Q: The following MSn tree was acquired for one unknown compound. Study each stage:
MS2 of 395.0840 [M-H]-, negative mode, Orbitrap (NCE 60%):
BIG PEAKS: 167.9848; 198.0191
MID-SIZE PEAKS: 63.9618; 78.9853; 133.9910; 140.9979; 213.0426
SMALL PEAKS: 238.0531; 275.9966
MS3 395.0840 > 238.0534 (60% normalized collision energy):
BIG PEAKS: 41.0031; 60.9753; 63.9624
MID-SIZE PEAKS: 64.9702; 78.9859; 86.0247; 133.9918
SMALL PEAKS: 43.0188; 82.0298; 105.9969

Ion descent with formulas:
C18H20ClN2O4S- -(C7H8ClNO)-> C11H12NO3S-
1. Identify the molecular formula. C18H21ClN2O4S
2. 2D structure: COc1ccc(NC(=O)CN(CCc2ccccc2)S(C)(=O)=O)cc1Cl
